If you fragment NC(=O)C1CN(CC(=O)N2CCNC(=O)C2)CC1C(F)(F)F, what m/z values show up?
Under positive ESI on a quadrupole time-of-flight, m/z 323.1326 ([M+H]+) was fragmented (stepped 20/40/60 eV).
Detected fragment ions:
82.065 3
98.040 3
109.027 2
130.047 2
137.021 5
138.053 22
150.053 5
166.048 34
178.048 12
195.075 100
206.042 3
323.134 42
Collision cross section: 171.5
